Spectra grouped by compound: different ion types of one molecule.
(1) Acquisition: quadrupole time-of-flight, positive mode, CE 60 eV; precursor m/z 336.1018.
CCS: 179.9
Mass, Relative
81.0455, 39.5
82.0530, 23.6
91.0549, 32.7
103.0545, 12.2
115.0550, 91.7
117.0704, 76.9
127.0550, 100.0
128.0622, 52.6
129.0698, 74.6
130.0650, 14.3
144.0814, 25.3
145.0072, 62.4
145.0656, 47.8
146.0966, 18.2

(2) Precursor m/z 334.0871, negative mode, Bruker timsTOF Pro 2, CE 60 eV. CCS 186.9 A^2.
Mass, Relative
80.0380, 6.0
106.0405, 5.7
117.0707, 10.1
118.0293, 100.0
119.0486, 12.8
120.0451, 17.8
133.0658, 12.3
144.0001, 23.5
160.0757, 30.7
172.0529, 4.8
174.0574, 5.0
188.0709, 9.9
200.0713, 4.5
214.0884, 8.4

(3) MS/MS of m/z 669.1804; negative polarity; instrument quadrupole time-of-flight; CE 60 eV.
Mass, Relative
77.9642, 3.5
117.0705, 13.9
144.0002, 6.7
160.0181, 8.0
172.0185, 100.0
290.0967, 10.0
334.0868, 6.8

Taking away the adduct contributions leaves 335.0945 from 336.1018 as [M+H]+, 335.0944 from 334.0871 as [M-H]-, 335.0938 from 669.1804 as [2M-H]-.
- Elemental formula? C15H17N3O4S
- For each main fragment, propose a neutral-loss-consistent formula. from the [M+H]+ precursor, 145.0072 C4H5N2O2S+, 129.0698 C10H9+, 127.0550 C10H7+, 117.0704 C9H9+, 115.0550 C9H7+
- Annotation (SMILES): Cc1[nH]ncc1S(=O)(=O)N1CC(C(=O)O)C(c2ccccc2)C1
